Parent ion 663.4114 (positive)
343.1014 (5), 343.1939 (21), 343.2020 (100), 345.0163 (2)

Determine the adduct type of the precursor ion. [2M+Na]+
Mass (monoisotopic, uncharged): 320.2100
Deduce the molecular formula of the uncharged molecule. C18H28N2O3
Instrument: Bruker timsTOF Pro 2
Collision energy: 20 eV
CCS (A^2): 249.7
